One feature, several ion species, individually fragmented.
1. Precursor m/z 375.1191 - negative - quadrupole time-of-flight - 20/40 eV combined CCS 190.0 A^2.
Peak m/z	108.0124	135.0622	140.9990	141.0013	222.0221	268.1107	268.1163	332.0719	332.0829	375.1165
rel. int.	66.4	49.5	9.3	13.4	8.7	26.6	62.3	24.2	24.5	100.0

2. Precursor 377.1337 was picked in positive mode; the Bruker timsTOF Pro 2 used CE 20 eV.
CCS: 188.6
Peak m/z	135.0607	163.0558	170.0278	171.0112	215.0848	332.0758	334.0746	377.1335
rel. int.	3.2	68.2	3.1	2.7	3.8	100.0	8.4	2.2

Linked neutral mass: 376.1264 from 375.1191 as [M-H]-, 376.1264 from 377.1337 as [M+H]+
Q: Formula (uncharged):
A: C19H21FN2O3S
Q: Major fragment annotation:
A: from the [M+H]+ precursor, 332.0758 C17H15FNO3S+, 215.0848 C9H15N2O2S+, 163.0558 C10H8FO+, 135.0607 C9H8F+
Q: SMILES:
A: CN(C)S(=O)(=O)c1ccccc1CNC(=O)C1CC1c1ccc(F)cc1
Q: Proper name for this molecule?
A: (1R,2R)-N-{[2-(dimethylsulfamoyl)phenyl]methyl}-2-(4-fluorophenyl)cyclopropane-1-carboxamide
